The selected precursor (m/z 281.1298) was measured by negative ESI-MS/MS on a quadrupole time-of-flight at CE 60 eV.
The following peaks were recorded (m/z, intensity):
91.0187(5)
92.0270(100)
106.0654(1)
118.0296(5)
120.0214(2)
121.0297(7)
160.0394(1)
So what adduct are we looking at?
[M-H]-
Molecular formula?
C17H18N2O2
Compound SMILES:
c1cc(O)ccc1C(=O)N1CCN(c2ccccc2)CC1
